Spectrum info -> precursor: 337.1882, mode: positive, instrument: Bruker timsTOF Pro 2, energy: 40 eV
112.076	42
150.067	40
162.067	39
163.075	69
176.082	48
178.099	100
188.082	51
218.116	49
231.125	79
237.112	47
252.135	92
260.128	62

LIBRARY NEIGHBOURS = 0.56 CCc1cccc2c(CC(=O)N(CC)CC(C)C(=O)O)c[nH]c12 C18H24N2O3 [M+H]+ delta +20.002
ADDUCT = [M+H]+
CANDIDATE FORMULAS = C15H29ClN2O4 (-2.0 ppm), C16H24N4O4 (+3.5 ppm), C16H24F4N2O (-4.6 ppm); 29 CHNOPSFCl formulas within 10 ppm
FORMULA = C16H24N4O4
FRAGMENTS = 252.135 C12H18N3O3+; 231.125 C12H15N4O+; 188.082 C10H10N3O+; 178.099 C9H12N3O+; 176.082 C9H10N3O+
SMILES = CCOCC(=O)Nc1ccc(OC)nc1N1CCN(C(C)=O)CC1
